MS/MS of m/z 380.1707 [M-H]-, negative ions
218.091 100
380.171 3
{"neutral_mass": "381.1776", "formula": "C18H22F3N5O", "smiles": "Cc1cc(CNC(=O)N2CCCC(c3ncc(C(F)(F)F)[nH]3)C2)cc(C)n1", "name": "N-[(2,6-dimethylpyridin-4-yl)methyl]-3-[5-(trifluoromethyl)-1H-imidazol-2-yl]piperidine-1-carboxamide", "instrument": "Bruker timsTOF Pro 2", "collision_energy": "20 eV", "ccs": "188.4"}
